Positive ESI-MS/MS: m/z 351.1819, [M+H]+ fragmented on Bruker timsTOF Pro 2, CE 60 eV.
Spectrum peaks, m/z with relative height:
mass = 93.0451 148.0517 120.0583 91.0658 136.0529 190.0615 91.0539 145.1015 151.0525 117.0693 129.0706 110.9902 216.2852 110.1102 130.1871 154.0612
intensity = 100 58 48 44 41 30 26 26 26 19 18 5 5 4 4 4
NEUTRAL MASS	350.1743
PRECURSOR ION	C20H23N4O2+
FRAGMENTS	190.0615 C9H8N3O2+, 148.0517 C7H6N3O+, 120.0583 C6H6N3+
DIAGNOSTIC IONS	91.0539 = benzyl/tropylium
FORMULA	C20H22N4O2
RDBE	12
GROUPS	amide, benzene ring, pyrazole
SMILES	Cc1oc(-c2cnn(C)c2)nc1C(=O)NC1(C)CCCc2ccccc21
